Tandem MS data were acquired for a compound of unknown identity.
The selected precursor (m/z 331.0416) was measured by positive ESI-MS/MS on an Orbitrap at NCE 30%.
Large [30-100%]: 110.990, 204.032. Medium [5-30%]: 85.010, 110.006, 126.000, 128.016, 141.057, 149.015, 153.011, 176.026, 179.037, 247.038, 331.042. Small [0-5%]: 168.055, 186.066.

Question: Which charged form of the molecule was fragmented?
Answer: [M+H]+
Question: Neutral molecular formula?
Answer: C15H11ClN4OS
Question: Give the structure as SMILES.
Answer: O=C(NN=Cc1cn[nH]c1-c1ccc(Cl)cc1)c1cccs1
